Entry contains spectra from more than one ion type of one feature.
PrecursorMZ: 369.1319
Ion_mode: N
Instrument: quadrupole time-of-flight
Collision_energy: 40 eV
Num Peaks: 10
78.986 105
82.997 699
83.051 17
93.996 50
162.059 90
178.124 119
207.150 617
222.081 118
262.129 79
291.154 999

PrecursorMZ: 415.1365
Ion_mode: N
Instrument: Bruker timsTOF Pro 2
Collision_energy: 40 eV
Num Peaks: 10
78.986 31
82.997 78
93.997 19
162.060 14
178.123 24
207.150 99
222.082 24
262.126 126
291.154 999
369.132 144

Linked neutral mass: 370.1392 from 369.1319 as [M-H]-, 370.1383 from 415.1365 as [M+HCOO]-
Formula: C17H26N2O3S2
Fragments: from the [M+HCOO]- precursor, 369.132 C17H25N2O3S2-; 291.154 C16H23N2OS-; 262.126 C15H20NOS-; 207.150 C12H19N2O-; 82.997 C4H3S-
Smiles: CS(=O)(=O)N1CCCC(C(=O)NC(c2cccs2)C2CCCC2)C1
